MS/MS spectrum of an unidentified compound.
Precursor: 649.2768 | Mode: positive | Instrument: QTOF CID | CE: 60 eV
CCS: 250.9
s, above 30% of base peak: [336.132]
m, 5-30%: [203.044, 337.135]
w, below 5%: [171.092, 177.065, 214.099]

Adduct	[2M+Na]+
Precursor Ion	C34H38N6NaO6+
Formula	C17H19N3O3
Rdbe	10
Groups	amide, urea, benzene ring, furan
Smiles	c12ccccc1CCC2NC(=O)NCCNC(=O)c1ccco1
